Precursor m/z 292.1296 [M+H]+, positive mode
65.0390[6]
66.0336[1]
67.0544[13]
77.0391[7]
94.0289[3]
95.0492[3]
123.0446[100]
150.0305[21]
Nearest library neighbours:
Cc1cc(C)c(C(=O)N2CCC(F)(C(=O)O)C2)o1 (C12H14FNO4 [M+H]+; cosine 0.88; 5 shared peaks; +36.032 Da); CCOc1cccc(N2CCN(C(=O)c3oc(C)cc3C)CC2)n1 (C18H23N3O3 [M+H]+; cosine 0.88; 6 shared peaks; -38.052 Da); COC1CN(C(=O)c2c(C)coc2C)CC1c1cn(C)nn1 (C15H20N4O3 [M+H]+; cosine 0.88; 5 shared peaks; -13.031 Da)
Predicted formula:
C14H17N3O4
Ion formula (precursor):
C14H18N3O4+
Give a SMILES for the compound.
CCOC(=O)c1cn(C)nc1NC(=O)c1oc(C)cc1C
MS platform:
Bruker timsTOF Pro 2
Which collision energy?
60 eV
Collision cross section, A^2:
166.3
